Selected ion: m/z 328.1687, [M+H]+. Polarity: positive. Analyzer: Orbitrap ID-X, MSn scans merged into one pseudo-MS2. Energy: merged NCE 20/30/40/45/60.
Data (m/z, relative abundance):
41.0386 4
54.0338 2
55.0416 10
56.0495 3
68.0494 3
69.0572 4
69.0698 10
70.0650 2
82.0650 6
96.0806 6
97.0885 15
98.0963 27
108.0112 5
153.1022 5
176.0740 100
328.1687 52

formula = C15H25N3O3S
smiles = CC(C)(C)c1ccc(=O)n(CC2CCN(S(C)(=O)=O)CC2)n1
